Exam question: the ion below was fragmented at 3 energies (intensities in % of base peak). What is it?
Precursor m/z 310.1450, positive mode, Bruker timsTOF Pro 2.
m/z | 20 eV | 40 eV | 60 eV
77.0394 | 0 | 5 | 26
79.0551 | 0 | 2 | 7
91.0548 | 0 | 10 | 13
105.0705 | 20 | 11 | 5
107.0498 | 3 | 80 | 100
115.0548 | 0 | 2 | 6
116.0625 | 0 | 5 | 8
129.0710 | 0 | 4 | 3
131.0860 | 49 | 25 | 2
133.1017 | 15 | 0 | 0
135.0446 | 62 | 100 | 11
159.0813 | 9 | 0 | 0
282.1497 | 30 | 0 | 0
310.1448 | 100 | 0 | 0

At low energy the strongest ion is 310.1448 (C19H20NO3+), but at high energy 107.0498 (C7H7O+) outgrows it.
Q: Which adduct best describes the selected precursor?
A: [M+H]+
Q: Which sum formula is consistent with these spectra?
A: C19H19NO3
Q: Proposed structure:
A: c1(C)cccc(C2(C(=O)NCc3ccc(C(=O)O)cc3)CC2)c1
Q: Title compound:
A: 4-({[1-(3-methylphenyl)cyclopropyl]formamido}methyl)benzoic acid
